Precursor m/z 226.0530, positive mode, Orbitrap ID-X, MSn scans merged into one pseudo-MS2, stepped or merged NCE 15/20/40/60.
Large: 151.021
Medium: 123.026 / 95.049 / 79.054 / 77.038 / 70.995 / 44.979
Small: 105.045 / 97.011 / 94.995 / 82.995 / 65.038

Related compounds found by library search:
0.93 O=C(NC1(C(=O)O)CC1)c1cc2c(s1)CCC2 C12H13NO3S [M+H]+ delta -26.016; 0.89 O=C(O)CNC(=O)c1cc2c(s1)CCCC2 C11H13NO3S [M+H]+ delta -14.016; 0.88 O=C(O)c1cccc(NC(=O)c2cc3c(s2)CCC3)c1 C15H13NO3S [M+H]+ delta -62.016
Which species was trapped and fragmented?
[M+H]+
Which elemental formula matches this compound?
C10H11NO3S
What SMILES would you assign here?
O=C(O)CNC(=O)c1cc2c(s1)CCC2
